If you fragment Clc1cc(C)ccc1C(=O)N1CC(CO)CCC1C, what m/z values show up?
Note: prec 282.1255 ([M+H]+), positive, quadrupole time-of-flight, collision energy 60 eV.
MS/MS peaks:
high (>30%)	89.0389 [C7H5+]	125.0161 [C7H6Cl+]	153.0106 [C8H6ClO+]
mid (5-30%)	90.0464 [C7H6+]	99.0002
CCS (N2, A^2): 238.9
